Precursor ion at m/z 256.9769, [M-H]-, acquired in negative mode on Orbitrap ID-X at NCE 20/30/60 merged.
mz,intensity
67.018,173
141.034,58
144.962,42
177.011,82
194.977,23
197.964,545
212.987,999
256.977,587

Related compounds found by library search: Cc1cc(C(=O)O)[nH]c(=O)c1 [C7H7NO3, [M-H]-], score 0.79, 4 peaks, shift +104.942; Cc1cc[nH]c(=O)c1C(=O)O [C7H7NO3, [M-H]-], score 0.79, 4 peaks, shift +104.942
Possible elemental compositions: C8H4FN2O5P (0.0 ppm), C6H7FO8S (-1.5 ppm), C11H8Cl2O3 (-3.4 ppm); 15 CHNOPSFCl formulas within 5 ppm
Which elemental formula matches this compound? C11H8Cl2O3
Formula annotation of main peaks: 212.987 C10H7Cl2O-, 197.964 C9H4Cl2O-, 177.011 C10H6ClO-, 144.962 C6H3Cl2-, 141.034 C10H5O-, 67.018 C4H3O-
Which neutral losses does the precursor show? CO2 (carbon dioxide) to 212.987
What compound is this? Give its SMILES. c1c(C(=O)C2CC2C(=O)O)ccc(Cl)c1Cl
